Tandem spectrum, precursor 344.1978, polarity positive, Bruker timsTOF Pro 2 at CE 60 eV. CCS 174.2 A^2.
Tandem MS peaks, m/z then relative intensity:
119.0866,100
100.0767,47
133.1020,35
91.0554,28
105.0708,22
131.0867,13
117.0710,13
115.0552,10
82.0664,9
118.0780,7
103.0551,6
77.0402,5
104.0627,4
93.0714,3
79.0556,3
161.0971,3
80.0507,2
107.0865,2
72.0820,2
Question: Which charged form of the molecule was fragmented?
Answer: [M+H]+
Question: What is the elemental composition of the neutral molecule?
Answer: C19H25N3O3
Question: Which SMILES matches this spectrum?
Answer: Cc1cc(C)cc(CCC(=O)N2CCOC(C)C2c2nc(C)no2)c1
